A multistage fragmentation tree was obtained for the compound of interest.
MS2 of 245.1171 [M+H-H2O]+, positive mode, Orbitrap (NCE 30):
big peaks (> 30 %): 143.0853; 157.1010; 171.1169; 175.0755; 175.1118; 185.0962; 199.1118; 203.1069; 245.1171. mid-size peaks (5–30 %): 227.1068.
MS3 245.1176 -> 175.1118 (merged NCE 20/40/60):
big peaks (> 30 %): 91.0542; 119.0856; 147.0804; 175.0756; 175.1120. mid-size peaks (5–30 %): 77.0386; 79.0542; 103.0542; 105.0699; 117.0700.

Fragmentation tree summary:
C15H17O3+ -(C3H2O2)-> C12H15O+
Based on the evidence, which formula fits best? C15H18O4. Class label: Lipids and lipid-like molecules > Prenol lipids > Terpene lactones. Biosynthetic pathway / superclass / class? Terpenoids / Sesquiterpenoids / Guaiane sesquiterpenoids. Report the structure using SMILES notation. C=C1C(=O)OC2C1CCC(C)=C1CCC(=O)OC12C. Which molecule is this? Psilostachyin B. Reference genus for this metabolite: Ambrosia.
